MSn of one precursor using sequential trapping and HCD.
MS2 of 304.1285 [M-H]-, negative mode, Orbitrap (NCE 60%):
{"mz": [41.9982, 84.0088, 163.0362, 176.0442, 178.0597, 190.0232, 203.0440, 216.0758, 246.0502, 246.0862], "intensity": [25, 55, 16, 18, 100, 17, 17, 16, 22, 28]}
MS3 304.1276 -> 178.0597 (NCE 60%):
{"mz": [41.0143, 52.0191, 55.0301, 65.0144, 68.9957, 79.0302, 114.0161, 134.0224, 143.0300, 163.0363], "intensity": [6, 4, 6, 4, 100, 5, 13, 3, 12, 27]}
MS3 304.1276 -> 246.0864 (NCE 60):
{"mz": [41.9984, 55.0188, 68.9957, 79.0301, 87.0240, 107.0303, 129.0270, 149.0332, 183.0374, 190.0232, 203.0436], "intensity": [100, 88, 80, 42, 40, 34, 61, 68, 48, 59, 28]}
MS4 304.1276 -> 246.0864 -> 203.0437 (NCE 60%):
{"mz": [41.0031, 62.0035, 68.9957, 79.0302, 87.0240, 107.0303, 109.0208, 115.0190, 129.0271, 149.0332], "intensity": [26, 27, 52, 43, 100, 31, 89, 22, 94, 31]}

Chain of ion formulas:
C13H17F3N3O2- -(C7H10O2)-> C6H7F3N3-
C13H17F3N3O2- -(C3H6O)-> C10H11F3N3O- -(C2H5N)-> C8H6F3N2O-
formula: C13H18F3N3O2
smiles: COCC1(C(=O)Nc2c(C)c(C(F)(F)F)nn2C)CCC1
